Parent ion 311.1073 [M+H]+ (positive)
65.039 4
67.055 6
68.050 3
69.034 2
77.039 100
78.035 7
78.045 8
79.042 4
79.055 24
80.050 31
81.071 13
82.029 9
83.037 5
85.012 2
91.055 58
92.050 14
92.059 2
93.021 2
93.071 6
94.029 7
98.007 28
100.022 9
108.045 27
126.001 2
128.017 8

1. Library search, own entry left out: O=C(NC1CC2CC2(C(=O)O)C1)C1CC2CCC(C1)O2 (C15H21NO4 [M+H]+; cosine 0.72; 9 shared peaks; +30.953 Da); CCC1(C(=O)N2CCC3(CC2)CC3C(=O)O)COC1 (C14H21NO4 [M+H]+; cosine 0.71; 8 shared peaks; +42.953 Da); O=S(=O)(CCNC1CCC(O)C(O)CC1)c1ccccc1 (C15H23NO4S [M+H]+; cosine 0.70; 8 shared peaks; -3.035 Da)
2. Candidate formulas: C14H18N2O4S (+4.2 ppm), C12H21ClFN2O2P (-4.2 ppm), C9H18F4N2O3S (+8.4 ppm), C19H18O2S (-8.8 ppm), C16H19ClO4 (+9.1 ppm); 57 CHNOPSFCl formulas within 10 ppm
3. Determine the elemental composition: C14H18N2O4S
4. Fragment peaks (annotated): 108.045 C6H6NO+, 98.007 C4H4NS+, 92.050 C6H6N+, 91.055 C7H7+, 81.071 C6H9+, 80.050 C5H6N+, 79.055 C6H7+, 77.039 C6H5+
5. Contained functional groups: amide; sulfone; pyridine
6. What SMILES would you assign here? CS(=O)(=O)c1cccnc1C(=O)NC1CC2(CCOC2)C1
7. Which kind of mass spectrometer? Bruker timsTOF Pro 2
8. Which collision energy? 60 eV
